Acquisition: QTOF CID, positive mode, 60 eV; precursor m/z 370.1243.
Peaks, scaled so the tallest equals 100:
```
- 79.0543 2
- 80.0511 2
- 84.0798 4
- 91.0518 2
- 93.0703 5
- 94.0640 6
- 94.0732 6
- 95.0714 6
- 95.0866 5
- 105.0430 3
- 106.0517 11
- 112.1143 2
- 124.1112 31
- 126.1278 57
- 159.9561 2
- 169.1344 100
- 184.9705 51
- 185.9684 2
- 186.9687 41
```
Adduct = [M+H]+
Neutral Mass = 369.1164
Formula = C15H24BrN5O
Rdbe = 6
Groups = tertiary amine, urea, pyrimidine, aryl bromide
Smiles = CC(NC(=O)NCC1CCCCN(C)C1)c1ncc(Br)cn1
